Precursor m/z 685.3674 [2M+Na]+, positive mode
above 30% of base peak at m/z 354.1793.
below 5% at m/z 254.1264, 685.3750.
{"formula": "C18H25N3O3", "smiles": "O=C(CC1(O)CCOCC1)N1Cc2ncccc2N2CCCC2C1", "instrument": "Bruker timsTOF Pro 2", "collision_energy": "stepped 20/40/60 eV", "ccs": "246.8"}
